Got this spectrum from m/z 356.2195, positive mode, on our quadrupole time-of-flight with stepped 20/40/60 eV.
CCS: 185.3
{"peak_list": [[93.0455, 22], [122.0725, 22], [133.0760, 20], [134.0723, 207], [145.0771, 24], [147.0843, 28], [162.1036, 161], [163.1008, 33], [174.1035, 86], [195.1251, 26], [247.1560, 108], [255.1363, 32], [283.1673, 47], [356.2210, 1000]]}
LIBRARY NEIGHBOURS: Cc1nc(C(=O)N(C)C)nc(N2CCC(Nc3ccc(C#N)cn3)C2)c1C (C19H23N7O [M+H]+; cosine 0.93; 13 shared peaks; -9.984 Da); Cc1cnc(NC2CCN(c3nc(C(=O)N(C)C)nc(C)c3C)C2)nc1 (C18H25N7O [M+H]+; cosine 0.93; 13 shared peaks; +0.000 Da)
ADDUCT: [M+H]+
NEUTRAL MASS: 355.2121
FORMULA: C18H25N7O
FRAGMENTS: 283.1673 C15H19N6+; 247.1560 C13H19N4O+; 174.1035 C10H12N3+; 162.1036 C9H12N3+; 134.0723 C7H8N3+
SMILES: Cc1ccnc(NC2CCN(c3nc(C(=O)N(C)C)nc(C)c3C)C2)n1
